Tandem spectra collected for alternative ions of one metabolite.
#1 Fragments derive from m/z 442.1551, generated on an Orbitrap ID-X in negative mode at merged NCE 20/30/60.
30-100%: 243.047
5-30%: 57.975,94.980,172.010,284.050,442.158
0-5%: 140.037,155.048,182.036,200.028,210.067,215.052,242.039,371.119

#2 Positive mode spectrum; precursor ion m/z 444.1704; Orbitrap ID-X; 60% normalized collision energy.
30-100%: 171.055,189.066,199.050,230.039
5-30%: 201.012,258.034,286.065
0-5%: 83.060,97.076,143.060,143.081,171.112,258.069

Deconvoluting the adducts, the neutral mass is 443.1624 from 442.1551 as [M-H]-, 443.1631 from 444.1704 as [M+H]+.
formula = C21H25N5O4S
fragments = from the [M+H]+ precursor, 286.065 C14H12N3O2S+, 258.069 C13H12N3OS+, 230.039 C11H8N3OS+, 201.012 C10H5N2OS+
smiles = CCOC(=O)N1CCN(C(=O)CSc2nc3c([nH]c4ccccc43)c(=O)n2CC)CC1
